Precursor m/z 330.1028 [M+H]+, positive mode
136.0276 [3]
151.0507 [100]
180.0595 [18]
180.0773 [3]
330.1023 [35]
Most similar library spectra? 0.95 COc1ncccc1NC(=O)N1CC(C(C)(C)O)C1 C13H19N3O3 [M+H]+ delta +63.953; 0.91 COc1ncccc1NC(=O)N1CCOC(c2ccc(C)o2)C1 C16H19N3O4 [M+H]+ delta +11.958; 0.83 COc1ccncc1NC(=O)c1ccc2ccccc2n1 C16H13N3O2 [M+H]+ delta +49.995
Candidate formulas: C10H10F3N9O (-1.6 ppm), C15H15N5O2S (+2.7 ppm), C10H21FN3O4PS (-5.8 ppm), C12H21F2NO3S2 (+7.4 ppm); 65 CHNOPSFCl formulas within 10 ppm
Which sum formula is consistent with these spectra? C15H15N5O2S
Main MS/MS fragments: 180.0595 C8H10N3S+; 151.0507 C7H7N2O2+
Groups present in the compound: methoxy; secondary amine; nitrile; urea; pyridine; thiophene
Structure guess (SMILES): COc1ncccc1NC(=O)Nc1sc2c(c1C#N)CCNC2
Instrument: Bruker timsTOF Pro 2
CE: 20 eV
CCS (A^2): 186.2
